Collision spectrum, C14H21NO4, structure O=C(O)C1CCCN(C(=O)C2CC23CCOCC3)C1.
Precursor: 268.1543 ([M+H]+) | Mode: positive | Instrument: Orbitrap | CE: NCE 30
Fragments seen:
# m/e RelativeIntensity Annotation
84.080 4 C5H10N+
91.054 11 C7H7+
93.070 61 C7H9+
112.075 8 C6H10NO+
130.086 100 C6H12NO2+
139.075 13 C8H11O2+
250.144 5 C14H20NO3+
268.154 10 C14H22NO4+
